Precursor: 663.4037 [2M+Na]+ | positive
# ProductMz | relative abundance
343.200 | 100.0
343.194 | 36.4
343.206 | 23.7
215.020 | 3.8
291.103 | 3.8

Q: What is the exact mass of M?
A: 320.2075
Q: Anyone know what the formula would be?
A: C16H27F3N2O
Q: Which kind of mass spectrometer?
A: Bruker timsTOF Pro 2
Q: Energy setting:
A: 20 eV
Q: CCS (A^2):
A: 253.2
